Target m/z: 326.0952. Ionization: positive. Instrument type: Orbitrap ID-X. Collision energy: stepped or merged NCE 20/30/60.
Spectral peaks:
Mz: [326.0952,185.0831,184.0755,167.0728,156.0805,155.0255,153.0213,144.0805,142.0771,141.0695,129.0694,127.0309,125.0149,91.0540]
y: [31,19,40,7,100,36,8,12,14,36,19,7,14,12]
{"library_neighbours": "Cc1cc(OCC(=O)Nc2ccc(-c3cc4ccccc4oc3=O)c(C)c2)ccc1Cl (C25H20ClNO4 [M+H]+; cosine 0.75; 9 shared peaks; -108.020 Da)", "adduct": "[M+H]+", "neutral_mass": "325.0870", "formula": "C19H16ClNO2", "fragments": "185.0831 C12H11NO+, 184.0755 C12H10NO+, 156.0805 C11H10N+, 155.0255 C8H8ClO+, 129.0694 C10H9+", "groups": "amide, benzene ring, aryl chloride", "smiles": "Cc1cc(OCC(=O)Nc2cccc3ccccc23)ccc1Cl"}
